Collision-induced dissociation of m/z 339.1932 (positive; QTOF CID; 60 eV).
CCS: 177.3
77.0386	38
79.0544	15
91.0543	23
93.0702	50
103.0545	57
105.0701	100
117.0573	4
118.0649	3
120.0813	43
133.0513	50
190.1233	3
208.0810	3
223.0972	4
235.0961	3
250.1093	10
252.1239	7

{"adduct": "[M+H]+", "formula": "C18H22N6O", "precursor_ion": "C18H23N6O+", "fragments": "133.0513 C6H5N4+; 105.0701 C8H9+; 103.0545 C8H7+", "diagnostic_ions": "91.0543 = benzyl/tropylium, 77.0386 = phenyl", "rdbe": "11", "name": "1-({2-[({1-methyl-1H-pyrazolo[3,4-d]pyrimidin-4-yl}amino)methyl]phenyl}methyl)pyrrolidin-3-ol", "smiles": "Cn1ncc2c(NCc3ccccc3CN3CCC(O)C3)ncnc21"}
